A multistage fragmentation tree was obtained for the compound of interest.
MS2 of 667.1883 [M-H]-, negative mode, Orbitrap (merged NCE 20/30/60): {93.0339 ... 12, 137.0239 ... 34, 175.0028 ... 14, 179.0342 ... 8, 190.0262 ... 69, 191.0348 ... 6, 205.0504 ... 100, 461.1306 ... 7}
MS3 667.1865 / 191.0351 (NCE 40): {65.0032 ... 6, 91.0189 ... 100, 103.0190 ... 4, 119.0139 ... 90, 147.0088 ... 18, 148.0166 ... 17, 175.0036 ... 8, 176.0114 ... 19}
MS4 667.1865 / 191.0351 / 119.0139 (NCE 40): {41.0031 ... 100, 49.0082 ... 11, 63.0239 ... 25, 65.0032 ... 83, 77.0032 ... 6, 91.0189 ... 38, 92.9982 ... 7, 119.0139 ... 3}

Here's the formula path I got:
C30H35O17-, minus C20H28O13 gives C10H7O4-, minus C3H4O2 gives C7H3O2-
formula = C30H36O17
class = Phenylpropanoids and polyketides / Cinnamic acids and derivatives
smiles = COc1cc(C=CC(=O)OC2C(O)C(CO)OC2(CO)OC2OC(COC(=O)c3ccc(O)cc3)C(O)C(O)C2O)cc(OC)c1O
name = Tenuifoliside B
main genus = Polygala
